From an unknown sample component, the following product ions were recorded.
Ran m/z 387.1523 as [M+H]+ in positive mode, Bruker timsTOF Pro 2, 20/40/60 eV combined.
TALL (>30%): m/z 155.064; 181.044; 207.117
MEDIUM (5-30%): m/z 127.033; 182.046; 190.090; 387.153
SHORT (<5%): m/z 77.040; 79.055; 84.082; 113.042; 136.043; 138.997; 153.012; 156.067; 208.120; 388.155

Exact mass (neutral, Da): 386.1446. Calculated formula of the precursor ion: C16H27N4O3S2+. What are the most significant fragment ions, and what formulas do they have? 190.090 C8H16NO2S+, 181.044 C8H9N2OS+, 155.064 C7H11N2S+, 153.012 C6H5N2OS+, 136.043 C4H10NO2S+, 127.033 C5H7N2S+, 84.082 C5H10N+. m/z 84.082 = C5H10N+. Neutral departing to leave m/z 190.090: C8H11N3OS. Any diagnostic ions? 84.082 = tetrahydropyridinium (piperidine type). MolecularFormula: C16H26N4O3S2. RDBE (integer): 6. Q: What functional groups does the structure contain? sulfonamide; urea; piperidine; thiazole. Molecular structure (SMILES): O=S(=O)(CCC)N1CCC(NC(=O)Nc2nc3c(s2)CCCC3)CC1.
